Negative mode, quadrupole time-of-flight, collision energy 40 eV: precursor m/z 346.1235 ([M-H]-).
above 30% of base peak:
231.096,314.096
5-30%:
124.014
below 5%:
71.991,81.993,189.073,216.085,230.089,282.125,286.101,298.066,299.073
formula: C17H21N3O3S
rdbe: 9
groups: amide; methoxy; carbamate; benzene ring; thiazole
smiles: COC(=O)NCC(=O)Nc1nc(-c2ccc(C(C)(C)C)cc2)cs1
